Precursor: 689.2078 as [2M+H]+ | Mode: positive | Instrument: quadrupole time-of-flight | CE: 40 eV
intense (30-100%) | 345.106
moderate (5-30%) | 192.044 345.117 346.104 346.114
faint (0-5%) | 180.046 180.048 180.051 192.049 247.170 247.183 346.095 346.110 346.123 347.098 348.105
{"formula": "C18H17FN2O2S", "smiles": "CSc1cccc(N(C)C(=O)c2cc3c(cc2F)NC(=O)CC3)c1"}
